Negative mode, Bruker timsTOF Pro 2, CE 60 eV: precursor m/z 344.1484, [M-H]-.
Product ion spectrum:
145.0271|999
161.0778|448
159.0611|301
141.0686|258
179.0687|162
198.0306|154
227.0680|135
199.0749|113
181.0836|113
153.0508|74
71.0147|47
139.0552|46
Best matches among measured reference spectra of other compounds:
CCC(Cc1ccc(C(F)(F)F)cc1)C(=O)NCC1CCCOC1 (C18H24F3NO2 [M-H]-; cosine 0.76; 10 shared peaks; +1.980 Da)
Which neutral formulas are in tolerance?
C13H28ClNO7 (+0.7 ppm), C17H22F3NO3 (+1.4 ppm), C12H26ClF2N5S (-2.5 ppm), C23H20FNO (+8.1 ppm); 52 CHNOPSFCl formulas within 10 ppm
Which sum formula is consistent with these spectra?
C17H22F3NO3
Candidate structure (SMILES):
CCC(Cc1ccc(C(F)(F)F)cc1)C(=O)NCC1(O)CCOC1
